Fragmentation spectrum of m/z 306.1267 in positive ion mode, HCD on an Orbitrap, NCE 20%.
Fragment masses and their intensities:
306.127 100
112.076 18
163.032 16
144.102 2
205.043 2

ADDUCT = [M+H]+
NEUTRAL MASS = 305.1198
FORMULA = C15H19N3O2S
PRECURSOR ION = C15H20N3O2S+
FRAGMENTS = 163.032 C8H7N2S+, 112.076 C6H10NO+
SMILES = COCCCNC(=O)C1CN(c2nc3ccccc3s2)C1
